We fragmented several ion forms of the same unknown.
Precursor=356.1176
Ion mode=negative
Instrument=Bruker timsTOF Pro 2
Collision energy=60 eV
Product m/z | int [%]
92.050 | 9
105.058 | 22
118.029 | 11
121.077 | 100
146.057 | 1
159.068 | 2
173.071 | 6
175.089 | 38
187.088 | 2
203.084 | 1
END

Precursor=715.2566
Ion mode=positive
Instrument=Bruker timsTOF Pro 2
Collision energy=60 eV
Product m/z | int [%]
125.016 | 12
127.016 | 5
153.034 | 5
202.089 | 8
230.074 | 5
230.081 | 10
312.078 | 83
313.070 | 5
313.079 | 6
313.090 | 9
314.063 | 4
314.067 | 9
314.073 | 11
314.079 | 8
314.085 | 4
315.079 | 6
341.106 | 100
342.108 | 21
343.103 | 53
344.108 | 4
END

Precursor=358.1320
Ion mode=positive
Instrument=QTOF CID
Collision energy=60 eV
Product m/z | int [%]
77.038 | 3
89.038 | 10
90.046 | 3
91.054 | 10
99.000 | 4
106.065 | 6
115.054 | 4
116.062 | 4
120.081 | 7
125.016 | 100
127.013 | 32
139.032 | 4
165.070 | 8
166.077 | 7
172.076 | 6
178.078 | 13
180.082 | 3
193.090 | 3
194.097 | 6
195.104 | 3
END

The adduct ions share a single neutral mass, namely 357.1249 from 356.1176 as [M-H]-, 357.1247 from 715.2566 as [2M+H]+, 357.1247 from 358.1320 as [M+H]+.
Q: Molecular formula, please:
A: C19H20ClN3O2
Q: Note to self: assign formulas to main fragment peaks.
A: from the [M-H]- precursor, 173.071 C10H9N2O-; 121.077 C7H9N2-; 118.029 C7H4NO-; 105.058 C7H7N-; 92.050 C6H6N-
Q: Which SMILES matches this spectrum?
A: C(=O)(Nc1cccc(CN)c1)C1CC(=O)N(Cc2ccccc2Cl)C1
Q: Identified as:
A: N-[3-(aminomethyl)phenyl]-1-[(2-chlorophenyl)methyl]-5-oxopyrrolidine-3-carboxamide
